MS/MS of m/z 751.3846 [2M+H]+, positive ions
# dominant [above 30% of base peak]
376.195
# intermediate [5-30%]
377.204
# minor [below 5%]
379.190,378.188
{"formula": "C21H29NO3S", "instrument": "Bruker timsTOF Pro 2", "collision_energy": "20 eV"}
